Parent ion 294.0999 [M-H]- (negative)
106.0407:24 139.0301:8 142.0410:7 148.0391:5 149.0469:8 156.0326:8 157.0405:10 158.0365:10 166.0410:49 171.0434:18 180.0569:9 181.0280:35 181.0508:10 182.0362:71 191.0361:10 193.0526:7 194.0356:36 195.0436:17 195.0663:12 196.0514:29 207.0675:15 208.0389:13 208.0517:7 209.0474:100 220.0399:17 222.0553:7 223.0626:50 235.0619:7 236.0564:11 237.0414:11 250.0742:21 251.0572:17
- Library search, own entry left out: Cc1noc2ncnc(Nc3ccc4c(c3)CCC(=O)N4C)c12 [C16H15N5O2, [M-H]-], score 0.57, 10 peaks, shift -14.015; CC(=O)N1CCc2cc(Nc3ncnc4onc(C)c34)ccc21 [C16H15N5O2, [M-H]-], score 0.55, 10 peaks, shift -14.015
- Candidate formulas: C15H13N5O2 (+0.9 ppm), C10H13F4N5O (+5.3 ppm), C9H18ClN5O4 (+8.3 ppm); 30 CHNOPSFCl formulas within 10 ppm
- Which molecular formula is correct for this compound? C15H13N5O2
- Interpreted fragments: 223.0626 C12H7N4O-, 209.0474 C11H5N4O-, 194.0356 C11H4N3O-
- Candidate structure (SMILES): Cc1noc2ncnc(Nc3ccc4c(c3)CC(=O)N4C)c12
- Which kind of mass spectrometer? Bruker timsTOF Pro 2
- Energy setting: 60 eV
- CCS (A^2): 171.3
